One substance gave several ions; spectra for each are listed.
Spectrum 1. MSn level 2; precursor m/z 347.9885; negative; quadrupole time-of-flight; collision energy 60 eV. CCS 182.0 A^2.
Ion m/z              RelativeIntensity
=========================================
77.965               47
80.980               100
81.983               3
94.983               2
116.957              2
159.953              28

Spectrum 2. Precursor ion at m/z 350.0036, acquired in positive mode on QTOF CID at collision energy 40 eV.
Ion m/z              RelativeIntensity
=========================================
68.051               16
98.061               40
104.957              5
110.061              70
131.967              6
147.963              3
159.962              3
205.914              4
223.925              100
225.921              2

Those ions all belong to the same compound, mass 348.9958 from 347.9885 as [M-H]-; 348.9963 from 350.0036 as [M+H]+.
formula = C11H12ClN3O4S2
fragments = from the [M-H]- precursor, 159.953 C4H2NO2S2-; 80.980 C4HS-; 77.965 NO2S-
smiles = Cc1noc(C)c1CNC(=O)c1cc(Cl)sc1S(N)(=O)=O
